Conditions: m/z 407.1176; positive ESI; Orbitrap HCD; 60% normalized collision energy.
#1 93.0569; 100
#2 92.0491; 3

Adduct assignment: [M+H]+. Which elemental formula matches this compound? C21H18N4O3S. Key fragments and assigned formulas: 93.0569 C6H7N+. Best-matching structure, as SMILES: O=S(=O)(Nc1ccc(OCc2ccncc2)cc1)c1cnn(-c2ccccc2)c1.
